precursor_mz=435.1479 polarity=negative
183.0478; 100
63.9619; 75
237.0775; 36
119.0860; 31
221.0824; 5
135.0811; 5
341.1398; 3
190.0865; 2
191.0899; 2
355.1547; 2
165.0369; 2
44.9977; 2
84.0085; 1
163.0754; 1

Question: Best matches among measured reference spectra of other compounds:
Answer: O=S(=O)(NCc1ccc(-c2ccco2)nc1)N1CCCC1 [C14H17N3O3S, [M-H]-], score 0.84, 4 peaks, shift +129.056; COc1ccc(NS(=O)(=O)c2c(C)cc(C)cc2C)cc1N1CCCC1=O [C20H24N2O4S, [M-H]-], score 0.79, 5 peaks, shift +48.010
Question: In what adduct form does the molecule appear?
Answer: [M-H]-
Question: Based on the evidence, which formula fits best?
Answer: C23H24N4O3S
Question: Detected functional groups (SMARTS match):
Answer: methoxy, aniline nitrogen, sulfonamide, benzene ring, imidazole
Question: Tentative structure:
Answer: COc1ccc2nc(-c3ccc(C)c(NS(=O)(=O)c4cc(C)c(C)cc4C)c3)cn2n1
Question: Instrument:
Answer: Orbitrap ID-X
Question: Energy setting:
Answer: 60% (normalized)
